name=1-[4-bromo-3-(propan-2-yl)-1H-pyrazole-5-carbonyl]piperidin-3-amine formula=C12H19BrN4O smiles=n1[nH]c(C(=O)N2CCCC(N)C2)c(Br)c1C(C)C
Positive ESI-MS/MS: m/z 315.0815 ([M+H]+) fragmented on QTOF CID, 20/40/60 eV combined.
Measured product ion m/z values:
m/z Relative
84.0815 0.37
171.9635 0.09
199.9584 0.11
214.9824 1.00
232.0084 0.06
244.0086 0.03
298.0553 0.34
315.0820 0.56
